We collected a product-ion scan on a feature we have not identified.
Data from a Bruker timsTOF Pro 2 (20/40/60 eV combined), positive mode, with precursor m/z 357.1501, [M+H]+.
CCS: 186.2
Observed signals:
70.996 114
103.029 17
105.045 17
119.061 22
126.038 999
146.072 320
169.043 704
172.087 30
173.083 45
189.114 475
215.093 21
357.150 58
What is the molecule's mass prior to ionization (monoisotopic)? 356.1419. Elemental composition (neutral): C17H20N6OS. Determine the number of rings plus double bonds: 11. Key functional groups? aniline nitrogen, nitrile, urea, pyridine, piperazine, thiazole. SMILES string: N1(C(=O)NCc2csc(CC)n2)CCN(c2ncccc2C#N)CC1. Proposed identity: 4-(3-cyanopyridin-2-yl)-N-[(2-ethyl-1,3-thiazol-4-yl)methyl]piperazine-1-carboxamide.
